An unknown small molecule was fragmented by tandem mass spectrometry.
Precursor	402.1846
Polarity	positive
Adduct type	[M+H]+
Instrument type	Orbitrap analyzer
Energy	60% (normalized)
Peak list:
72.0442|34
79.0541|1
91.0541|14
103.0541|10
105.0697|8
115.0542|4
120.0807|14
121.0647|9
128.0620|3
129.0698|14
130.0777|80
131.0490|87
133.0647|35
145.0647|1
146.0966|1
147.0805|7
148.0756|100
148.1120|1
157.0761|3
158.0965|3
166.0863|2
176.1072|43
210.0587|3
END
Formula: C21H27N3O3S
Smiles: CN(C)C(=O)c1cccc(CCNC2CCCc3ccc(S(N)(=O)=O)cc32)c1
